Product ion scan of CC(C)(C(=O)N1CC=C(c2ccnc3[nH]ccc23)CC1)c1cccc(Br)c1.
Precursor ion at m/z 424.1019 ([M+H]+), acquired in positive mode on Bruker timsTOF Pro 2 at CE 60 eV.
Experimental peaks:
(117.0701,17) [C9H9+];(118.0780,40) [C9H10+];(132.0687,18);(157.0766,16) [C10H9N2+];(168.9654,45);(171.0927,100) [C11H11N2+];(196.9969,23) [C9H10Br+];(198.1032,21) [C12H12N3+];(199.1105,13)
CCS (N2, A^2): 194.2
